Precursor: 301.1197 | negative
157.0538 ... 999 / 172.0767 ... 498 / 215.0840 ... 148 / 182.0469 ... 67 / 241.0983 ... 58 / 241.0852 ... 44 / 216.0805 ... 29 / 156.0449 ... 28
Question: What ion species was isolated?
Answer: [M-H]-
Question: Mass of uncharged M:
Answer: 302.1267
Question: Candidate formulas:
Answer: C16H18N2O4 (+1.1 ppm), C13H22ClF3O2 (+3.1 ppm), C17H14N6 (-3.4 ppm), C11H24F2N2OS2 (-9.4 ppm), C12H14N8O2 (+9.9 ppm); 41 CHNOPSFCl formulas within 10 ppm
Question: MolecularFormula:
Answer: C16H18N2O4
Question: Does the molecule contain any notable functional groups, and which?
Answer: carboxylic acid; amide; methoxy; benzene ring; pyridine
Question: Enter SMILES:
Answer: COc1ccc2cc(C(=O)NC(C)CC(=O)O)c(C)nc2c1
Question: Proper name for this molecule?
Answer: 3-[(7-methoxy-2-methylquinolin-3-yl)formamido]butanoic acid
Question: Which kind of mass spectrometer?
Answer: Bruker timsTOF Pro 2
Question: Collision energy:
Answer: 40 eV
Question: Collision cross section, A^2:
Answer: 190.7
